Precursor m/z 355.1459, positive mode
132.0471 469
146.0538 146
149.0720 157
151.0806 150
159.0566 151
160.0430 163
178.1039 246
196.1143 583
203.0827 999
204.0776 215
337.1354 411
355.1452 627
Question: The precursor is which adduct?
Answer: [M+H]+
Question: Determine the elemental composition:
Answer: C20H19FN2O3
Question: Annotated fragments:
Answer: 337.1354 C20H18FN2O2+; 196.1143 C11H15FNO+; 178.1039 C11H13FN+; 151.0806 C9H10FN+; 146.0538 C10H7F+
Question: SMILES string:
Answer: Cc1cc(C2CN(C(=O)Cc3noc4ccccc34)CCO2)ccc1F
Question: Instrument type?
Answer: Bruker timsTOF Pro 2
Question: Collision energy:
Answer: stepped 20/40/60 eV
Question: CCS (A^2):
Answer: 186.7
